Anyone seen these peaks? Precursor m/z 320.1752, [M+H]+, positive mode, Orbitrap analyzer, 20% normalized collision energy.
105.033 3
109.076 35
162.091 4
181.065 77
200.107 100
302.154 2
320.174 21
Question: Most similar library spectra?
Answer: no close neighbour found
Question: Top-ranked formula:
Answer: C20H21N3O
Question: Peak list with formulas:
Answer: 181.065 C13H9O+, 109.076 C6H9N2+, 105.033 C7H5O+
Question: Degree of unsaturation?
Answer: 12
